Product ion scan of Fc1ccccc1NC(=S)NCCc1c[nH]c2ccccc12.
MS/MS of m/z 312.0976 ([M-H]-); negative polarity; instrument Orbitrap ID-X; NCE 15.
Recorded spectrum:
135.0356 (100), 57.9751 (27), 312.0965 (19), 149.0170 (12), 278.1087 (12), 159.0919 (11), 292.0905 (9), 110.0405 (5)
